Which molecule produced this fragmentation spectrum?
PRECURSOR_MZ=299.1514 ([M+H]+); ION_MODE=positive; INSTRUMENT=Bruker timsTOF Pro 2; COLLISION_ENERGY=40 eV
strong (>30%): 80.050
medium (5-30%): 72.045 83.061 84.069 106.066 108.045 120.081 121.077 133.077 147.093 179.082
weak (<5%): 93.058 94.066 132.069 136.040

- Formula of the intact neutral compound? C16H18N4O2
- Deduced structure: O=C(c1cc(C2CC2)no1)N1CCNC(c2ccncc2)C1
